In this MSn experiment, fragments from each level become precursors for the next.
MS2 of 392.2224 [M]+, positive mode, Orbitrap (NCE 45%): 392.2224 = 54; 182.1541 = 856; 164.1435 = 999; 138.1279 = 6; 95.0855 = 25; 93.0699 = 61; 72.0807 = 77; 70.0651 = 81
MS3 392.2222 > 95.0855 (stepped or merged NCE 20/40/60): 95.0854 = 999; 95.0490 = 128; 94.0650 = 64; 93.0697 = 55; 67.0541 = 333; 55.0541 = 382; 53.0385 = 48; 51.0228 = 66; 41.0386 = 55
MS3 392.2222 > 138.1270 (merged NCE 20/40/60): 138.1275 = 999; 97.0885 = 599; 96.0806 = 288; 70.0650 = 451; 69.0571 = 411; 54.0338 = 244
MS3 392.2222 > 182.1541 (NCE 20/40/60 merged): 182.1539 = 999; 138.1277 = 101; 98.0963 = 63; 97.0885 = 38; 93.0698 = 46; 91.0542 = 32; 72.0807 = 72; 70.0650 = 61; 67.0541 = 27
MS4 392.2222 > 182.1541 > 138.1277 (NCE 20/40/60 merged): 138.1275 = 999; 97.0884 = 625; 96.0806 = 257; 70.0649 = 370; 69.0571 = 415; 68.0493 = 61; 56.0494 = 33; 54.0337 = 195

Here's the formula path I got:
C25H30NO3+ -(C18H19NO3)-> C7H11+
C25H30NO3+ -(C16H14O3)-> C9H16N+
C25H30NO3+ -(C14H10O2)-> C11H20NO+ -(C2H4O)-> C9H16N+
Formula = C25H30NO3+
Smiles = C(=O)(OC1CC2CCC(C1)[N+]21CCCC1)C(O)(c1ccccc1)c1ccccc1
Name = Trospium
